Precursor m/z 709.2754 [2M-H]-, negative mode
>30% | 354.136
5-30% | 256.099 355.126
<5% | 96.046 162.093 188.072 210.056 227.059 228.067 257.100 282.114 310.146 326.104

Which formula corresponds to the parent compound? C20H21NO5
Propose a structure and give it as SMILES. CCOc1ccccc1Oc1ccccc1C(=O)N1CCC(C(=O)O)C1
Instrument: Bruker timsTOF Pro 2
Collision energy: 20/40/60 eV combined
Collision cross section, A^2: 258.8
